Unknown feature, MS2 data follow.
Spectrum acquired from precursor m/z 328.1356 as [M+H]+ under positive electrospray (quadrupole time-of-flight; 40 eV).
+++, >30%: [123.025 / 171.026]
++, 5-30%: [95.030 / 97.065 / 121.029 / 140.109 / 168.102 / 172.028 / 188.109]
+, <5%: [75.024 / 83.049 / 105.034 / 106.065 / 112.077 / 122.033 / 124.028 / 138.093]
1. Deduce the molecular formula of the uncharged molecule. C16H19F2NO4
2. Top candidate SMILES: O=C(c1ccccc1OC(F)F)N1CCOC2(CCOCC2)C1
